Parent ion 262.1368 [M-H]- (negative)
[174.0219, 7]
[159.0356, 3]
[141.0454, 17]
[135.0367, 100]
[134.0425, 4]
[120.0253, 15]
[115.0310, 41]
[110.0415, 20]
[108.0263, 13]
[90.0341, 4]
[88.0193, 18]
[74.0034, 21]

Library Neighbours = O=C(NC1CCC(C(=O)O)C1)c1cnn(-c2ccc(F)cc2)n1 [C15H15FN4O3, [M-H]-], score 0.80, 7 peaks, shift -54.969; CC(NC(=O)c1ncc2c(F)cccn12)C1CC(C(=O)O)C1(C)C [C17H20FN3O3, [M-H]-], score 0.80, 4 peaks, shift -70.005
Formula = C14H18FN3O
Fragments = 141.0454 C9H5N2-, 135.0367 C7H4FN2-, 120.0253 C7H3FN-, 110.0415 C6H5FN-, 88.0193 C6H2N-
Smiles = CC(Nc1ccc(F)cc1C#N)C(=O)NC(C)(C)C
Instrument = Bruker timsTOF Pro 2
Collision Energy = 60 eV
